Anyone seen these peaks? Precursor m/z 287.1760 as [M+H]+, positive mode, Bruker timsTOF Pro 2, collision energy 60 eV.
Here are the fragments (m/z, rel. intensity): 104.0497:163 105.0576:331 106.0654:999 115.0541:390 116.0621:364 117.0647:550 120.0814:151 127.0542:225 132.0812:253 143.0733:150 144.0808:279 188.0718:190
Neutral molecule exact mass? 286.1681
Candidate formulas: C10H22N8S (-0.3 ppm), C17H22N2O2 (+2.1 ppm), C14H26ClF3 (+4.2 ppm), C10H19FN8O (+7.5 ppm); 16 CHNOPSFCl formulas within 10 ppm
Which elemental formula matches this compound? C17H22N2O2
Interpreted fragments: 188.0718 C11H10NO2+, 144.0808 C10H10N+, 132.0812 C9H10N+, 127.0542 C10H7+, 116.0621 C9H8+, 115.0541 C9H7+, 106.0654 C7H8N+, 105.0576 C7H7N+
Canonical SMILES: O=C1CCCc2cc(C(=O)NC3CCCCC3)ccc2N1
Compound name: N-cyclohexyl-2-oxo-2,3,4,5-tetrahydro-1H-1-benzazepine-7-carboxamide
